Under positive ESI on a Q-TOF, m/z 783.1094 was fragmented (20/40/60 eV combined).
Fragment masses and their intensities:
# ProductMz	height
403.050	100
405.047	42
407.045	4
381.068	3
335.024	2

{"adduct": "[2M+Na]+", "neutral_mass": "380.0598", "formula": "C17H17ClN2O4S"}
